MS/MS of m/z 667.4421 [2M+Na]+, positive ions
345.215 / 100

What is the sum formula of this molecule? C18H30N2O3
Write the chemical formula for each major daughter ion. 345.215 C18H30N2NaO3+
MS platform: Bruker timsTOF Pro 2
Which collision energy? 40 eV
CCS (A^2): 260.0
